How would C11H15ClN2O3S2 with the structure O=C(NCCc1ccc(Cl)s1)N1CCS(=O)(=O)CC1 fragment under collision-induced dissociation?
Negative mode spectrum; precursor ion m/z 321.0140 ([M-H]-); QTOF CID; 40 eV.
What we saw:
(179.0320 0.03)
(167.0288 0.18) (C7H7N2OS-)
(149.9994 0.05)
(134.0272 1.00) (C4H8NO2S-)
(133.0425 0.03)
(124.0206 0.09)
(97.0119 0.27) (C5H5S-)
(90.0340 0.02)
(85.0412 0.03) (C3H5N2O-)
(78.9866 0.04) (CH3O2S-)
(64.9708 0.14) (HO2S-)
(63.9624 0.19) (O2S-)
CCS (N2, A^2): 179.6
